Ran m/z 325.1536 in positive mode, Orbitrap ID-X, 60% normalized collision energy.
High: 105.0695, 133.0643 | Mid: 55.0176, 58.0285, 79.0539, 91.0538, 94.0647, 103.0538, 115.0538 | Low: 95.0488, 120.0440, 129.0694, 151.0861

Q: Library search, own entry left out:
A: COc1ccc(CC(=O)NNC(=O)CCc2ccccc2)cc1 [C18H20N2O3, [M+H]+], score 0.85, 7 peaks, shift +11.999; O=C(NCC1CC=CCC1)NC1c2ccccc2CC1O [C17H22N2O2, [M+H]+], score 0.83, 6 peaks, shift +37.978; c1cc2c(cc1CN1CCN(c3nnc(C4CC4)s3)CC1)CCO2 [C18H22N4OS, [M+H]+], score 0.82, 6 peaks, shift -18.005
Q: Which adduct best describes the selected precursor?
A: [M+H]+
Q: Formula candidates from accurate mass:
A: C7H20F4N8S (-1.4 ppm), C12H17FN8O2 (+1.5 ppm), C19H20N2O3 (-3.3 ppm); 22 CHNOPSFCl formulas within 5 ppm
Q: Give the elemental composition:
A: C19H20N2O3
Q: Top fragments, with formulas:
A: 133.0643 C9H9O+; 115.0538 C9H7+; 105.0695 C8H9+; 94.0647 C6H8N+; 91.0538 C7H7+; 79.0539 C6H7+; 58.0285 C2H4NO+; 55.0176 C3H3O+
Q: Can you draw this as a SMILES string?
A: CNC(=O)c1cccc(NC(=O)CC2OCCc3ccccc32)c1
